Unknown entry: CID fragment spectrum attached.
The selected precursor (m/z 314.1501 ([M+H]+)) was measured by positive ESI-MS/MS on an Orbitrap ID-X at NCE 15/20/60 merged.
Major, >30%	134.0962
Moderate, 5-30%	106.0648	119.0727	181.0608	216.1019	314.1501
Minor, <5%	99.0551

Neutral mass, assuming [M+H]+: 314.1501 - 1.0073 = 313.1428 Da.
At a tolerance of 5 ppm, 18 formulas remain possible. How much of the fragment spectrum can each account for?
C17H19N3O3 +0.6 ppm, 100%
C10H19N9OS -1.6 ppm, 100%
C12H20ClN7O +3.3 ppm, 100%
Equal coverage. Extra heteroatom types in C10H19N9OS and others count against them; C17H19N3O3 stands (+0.6 ppm, RDBE 10).
With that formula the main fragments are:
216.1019 C13H14NO2+, loss of C4H6N2O
181.0608 C8H9N2O3+, loss of C9H11N
134.0962 C9H12N+, loss of C8H8N2O3
119.0727 C8H9N+, loss of C9H11N2O3
106.0648 C7H8N+, loss of C10H12N2O3
Which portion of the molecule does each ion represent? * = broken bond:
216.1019 *C(=O)C1CC(=O)N(c2ccc(CC)cc2)C1
181.0608 *C(=O)CC(*)C(=O)Nc1cc(C)on1
134.0962 *CN(*)c1ccc(CC)cc1
119.0727 *N(*)c1ccc(CC)cc1
Answer: C17H19N3O3, CCc1ccc(N2CC(C(=O)Nc3cc(C)on3)CC2=O)cc1
